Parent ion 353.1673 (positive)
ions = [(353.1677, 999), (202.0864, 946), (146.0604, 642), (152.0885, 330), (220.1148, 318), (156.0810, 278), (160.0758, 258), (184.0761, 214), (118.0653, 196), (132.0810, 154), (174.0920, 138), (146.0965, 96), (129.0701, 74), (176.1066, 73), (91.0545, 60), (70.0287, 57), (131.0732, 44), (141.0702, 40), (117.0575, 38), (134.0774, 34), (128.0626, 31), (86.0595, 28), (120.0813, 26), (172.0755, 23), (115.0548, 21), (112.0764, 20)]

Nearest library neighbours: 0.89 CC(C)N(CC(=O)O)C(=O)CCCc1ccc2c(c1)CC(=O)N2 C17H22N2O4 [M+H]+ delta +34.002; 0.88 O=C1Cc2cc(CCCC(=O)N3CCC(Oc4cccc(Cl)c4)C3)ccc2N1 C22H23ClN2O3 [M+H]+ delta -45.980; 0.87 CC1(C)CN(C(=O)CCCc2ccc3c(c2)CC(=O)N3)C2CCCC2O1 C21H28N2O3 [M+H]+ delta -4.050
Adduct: [M+H]+
Formula: C18H22F2N2O3
Ion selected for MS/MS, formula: C18H23F2N2O3+
Which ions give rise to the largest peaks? 220.1148 C10H16F2NO2+; 202.0864 C12H12NO2+; 184.0761 C12H10NO+; 160.0758 C10H10NO+; 156.0810 C11H10N+; 152.0885 C6H12F2NO+; 146.0604 C9H8NO+; 118.0653 C8H8N+
SMILES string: C1OCCN(C(=O)CCCc2ccc3c(c2)CC(=O)N3)C1CC(F)F
Instrument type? Bruker timsTOF Pro 2
Which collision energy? 20/40/60 eV combined
Collision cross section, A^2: 180.1
